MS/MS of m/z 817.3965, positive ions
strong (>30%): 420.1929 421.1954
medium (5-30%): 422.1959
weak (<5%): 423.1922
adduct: [2M+Na]+
formula: C19H31N3O4S
precursor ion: C38H62N6NaO8S2+
fragments: 420.1929 C19H31N3NaO4S+
instrument: Bruker timsTOF Pro 2
collision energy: 40 eV
ccs: 276.0
